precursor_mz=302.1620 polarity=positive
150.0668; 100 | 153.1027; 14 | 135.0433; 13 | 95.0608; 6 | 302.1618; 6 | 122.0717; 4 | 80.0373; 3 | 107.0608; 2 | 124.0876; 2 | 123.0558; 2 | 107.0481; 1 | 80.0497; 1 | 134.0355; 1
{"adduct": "[M+H]+", "candidate_formulas": "C10H22F3N5S (-0.3 ppm), C15H19N5O2 (+2.8 ppm), C11H24FNO7 (+3.5 ppm), C12H23ClF3N3 (+4.9 ppm), C10H25FN3O4P (-6.5 ppm); 21 CHNOPSFCl formulas within 10 ppm", "formula": "C15H19N5O2", "precursor_ion": "C15H20N5O2+", "fragments": "153.1027 C8H13N2O+; 150.0668 C7H8N3O+; 122.0717 C6H8N3+; 95.0608 C5H7N2+; 80.0373 C4H4N2+", "rdbe": "9", "smiles": "c1(C2OCCC2C(=O)Nc2cnc(CC)nc2)cnn(C)c1", "name": "(2S,3S)-N-(2-ethylpyrimidin-5-yl)-2-(1-methyl-1H-pyrazol-4-yl)oxolane-3-carboxamide", "instrument": "Bruker timsTOF Pro 2", "collision_energy": "stepped 20/40/60 eV", "ccs": "176.8"}
